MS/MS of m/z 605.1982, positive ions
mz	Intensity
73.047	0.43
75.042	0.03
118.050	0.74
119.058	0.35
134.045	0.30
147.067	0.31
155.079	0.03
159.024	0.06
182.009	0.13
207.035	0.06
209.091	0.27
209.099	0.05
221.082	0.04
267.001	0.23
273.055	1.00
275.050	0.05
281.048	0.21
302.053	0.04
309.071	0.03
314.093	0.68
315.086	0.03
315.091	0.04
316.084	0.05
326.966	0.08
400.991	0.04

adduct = [2M+Na]+
formula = C14H17N3O2S
smiles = C=CCN(c1ccccc1)S(=O)(=O)c1cn(C)c(C)n1
instrument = Bruker timsTOF Pro 2
collision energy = 60 eV
ccs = 232.6
